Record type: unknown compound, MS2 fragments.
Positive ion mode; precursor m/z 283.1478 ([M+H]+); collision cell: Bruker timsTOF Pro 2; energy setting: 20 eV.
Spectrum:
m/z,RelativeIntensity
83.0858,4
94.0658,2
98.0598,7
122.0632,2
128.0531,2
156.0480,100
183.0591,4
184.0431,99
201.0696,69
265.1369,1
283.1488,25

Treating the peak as [M+H]+ leaves a neutral of 283.1478 - 1.0073 = 282.1405 Da.
23 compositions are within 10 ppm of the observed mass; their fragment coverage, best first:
C14H22N2O2S +1.2 ppm, 96%
C12H16F2N6 +0.3 ppm, 59%
C7H19FN8OS +6.6 ppm, 38%
C13H24ClFO3 +2.6 ppm, 27%
C7H22N8S2 -1.3 ppm, 2%
C12H16F2N6 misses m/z 128.0531; C14H22N2O2S gets it as C6H10NS+.
With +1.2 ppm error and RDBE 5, C14H22N2O2S fits the fragments better than the alternatives.
Major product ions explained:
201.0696 C8H13N2O2S+, loss of C6H10
184.0431 C8H10NO2S+, loss of C6H13N
183.0591 C8H11N2OS+, loss of C6H12O
156.0480 C7H10NOS+, loss of C7H13NO
98.0598 C5H8NO+, loss of C9H15NOS
83.0858 C6H11+, loss of C8H12N2O2S
Fragment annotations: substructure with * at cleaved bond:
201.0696 *NC(=O)C1CSC2(C)CCC(=O)N12
184.0431 *C(=O)C1CSC2(C)CCC(=O)N12
156.0480 *C1CSC2(C)CCC(=O)N12
83.0858 *C1(CC)CCC1
Conclusion: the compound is CCC1(NC(=O)C2CSC3(C)CCC(=O)N23)CCC1, formula C14H22N2O2S.
